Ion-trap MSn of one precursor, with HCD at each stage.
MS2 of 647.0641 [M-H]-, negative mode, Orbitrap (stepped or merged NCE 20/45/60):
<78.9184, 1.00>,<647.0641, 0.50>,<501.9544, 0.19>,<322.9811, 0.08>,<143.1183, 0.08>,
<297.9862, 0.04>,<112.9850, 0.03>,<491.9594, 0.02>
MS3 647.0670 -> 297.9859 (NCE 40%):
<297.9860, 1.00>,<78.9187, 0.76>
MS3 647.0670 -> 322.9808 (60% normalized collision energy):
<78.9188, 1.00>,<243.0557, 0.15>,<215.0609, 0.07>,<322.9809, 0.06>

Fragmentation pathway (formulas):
C31H29Br2N4O2- -(C16H20BrN3O)-> C15H9BrNO-
C31H29Br2N4O2- -(C15H21BrN2O)-> C16H8BrN2O-
FORMULA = C31H30Br2N4O2
SMILES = CCN(CC)CCC(=O)N1N=C(c2c(-c3ccccc3)c3cc(Br)ccc3[nH]c2=O)CC1c1ccc(Br)cc1
